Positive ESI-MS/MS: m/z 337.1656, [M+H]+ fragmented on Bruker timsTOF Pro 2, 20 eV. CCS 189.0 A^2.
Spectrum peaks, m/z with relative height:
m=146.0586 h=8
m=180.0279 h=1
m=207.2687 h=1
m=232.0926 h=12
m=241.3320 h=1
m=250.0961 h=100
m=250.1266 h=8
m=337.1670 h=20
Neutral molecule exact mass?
336.1586
Peak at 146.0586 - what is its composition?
C9H8NO+
From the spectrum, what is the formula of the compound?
C19H20N4O2
Degree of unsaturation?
12
Functional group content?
amide, tertiary amine, nitrile, benzene ring, pyridine, morpholine
SMILES:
Cc1ccc(CN2CCOCC2)cc1NC(=O)c1ccc(C#N)cn1
